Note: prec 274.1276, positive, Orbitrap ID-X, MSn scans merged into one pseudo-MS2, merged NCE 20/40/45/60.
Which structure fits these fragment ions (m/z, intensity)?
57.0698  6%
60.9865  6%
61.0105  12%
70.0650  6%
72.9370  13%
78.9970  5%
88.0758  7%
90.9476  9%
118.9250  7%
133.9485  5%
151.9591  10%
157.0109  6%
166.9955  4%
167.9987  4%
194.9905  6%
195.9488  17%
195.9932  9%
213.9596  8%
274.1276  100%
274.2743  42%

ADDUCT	[M+Na]+
NEUTRAL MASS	251.1382
FORMULA	C11H17N5O2
SMILES	CNC(=O)Cn1cnc(NC(=O)CCC2CC2)n1
